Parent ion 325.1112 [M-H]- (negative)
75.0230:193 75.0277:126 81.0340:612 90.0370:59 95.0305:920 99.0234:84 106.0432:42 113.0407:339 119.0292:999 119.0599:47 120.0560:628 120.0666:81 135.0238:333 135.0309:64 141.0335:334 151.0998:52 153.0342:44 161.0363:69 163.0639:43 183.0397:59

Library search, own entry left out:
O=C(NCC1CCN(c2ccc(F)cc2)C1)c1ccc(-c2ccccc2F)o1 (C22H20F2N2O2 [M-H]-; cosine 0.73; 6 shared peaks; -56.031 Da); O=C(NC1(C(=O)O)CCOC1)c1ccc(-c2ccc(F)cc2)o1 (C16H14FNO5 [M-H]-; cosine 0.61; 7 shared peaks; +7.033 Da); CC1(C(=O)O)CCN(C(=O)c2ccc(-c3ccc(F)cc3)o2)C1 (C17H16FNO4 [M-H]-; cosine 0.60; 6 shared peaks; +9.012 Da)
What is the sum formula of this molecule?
C17H15FN4O2
Write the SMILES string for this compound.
O=C(NC1CCc2ncnn2C1)c1ccc(-c2ccccc2F)o1
MS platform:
Bruker timsTOF Pro 2
CE:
60 eV
Collision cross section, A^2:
181.2
